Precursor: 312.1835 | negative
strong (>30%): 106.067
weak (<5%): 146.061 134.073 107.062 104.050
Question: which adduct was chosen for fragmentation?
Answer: [M-H]-
Question: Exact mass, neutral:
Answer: 313.1903
Question: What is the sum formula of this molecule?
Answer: C17H23N5O
Question: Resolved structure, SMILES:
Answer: Cc1ccc(NC(=O)CN(C)Cc2nc(C3CC3)nn2C)cc1
Question: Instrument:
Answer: Bruker timsTOF Pro 2
Question: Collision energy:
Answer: 40 eV
Question: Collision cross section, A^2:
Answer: 187.2
